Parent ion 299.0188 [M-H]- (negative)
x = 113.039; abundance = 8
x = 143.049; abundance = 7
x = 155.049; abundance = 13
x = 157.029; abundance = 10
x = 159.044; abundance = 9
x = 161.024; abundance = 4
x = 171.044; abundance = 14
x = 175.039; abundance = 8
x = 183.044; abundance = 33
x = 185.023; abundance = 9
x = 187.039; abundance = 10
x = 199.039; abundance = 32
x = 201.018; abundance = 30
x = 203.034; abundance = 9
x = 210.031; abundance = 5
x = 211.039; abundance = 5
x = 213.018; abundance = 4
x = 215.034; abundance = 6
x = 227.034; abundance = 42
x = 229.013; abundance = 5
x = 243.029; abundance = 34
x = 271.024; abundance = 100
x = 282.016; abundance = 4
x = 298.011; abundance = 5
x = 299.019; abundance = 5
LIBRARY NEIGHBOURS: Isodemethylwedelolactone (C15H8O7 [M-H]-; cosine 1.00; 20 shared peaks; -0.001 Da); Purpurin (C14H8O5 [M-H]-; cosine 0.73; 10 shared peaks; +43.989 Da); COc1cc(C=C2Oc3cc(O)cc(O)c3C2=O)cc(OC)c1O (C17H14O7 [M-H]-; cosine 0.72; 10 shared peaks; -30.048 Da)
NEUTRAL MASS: 300.0270
CANDIDATE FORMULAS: C16H9FO3S (+1.4 ppm), C15H8O7 (-3.1 ppm), C8H13O10P (+4.8 ppm); 35 CHNOPSFCl formulas within 5 ppm
FORMULA: C15H8O7
PRECURSOR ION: C15H7O7-
FRAGMENTS: 282.016 C15H6O6-; 271.024 C14H7O6-
NEUTRAL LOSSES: CO (carbon monoxide) to 271.024
CLASS: Isoflavonoids
NP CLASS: Shikimates and Phenylpropanoids / Isoflavonoids
GROUPS: phenol; benzene ring; furan
NAME: Demethylwedelolactone
SMILES: O=c1oc2cc(O)cc(O)c2c2oc3cc(O)c(O)cc3c12
MAIN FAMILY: Asteraceae
INSTRUMENT: Orbitrap ID-X
COLLISION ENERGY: NCE 60
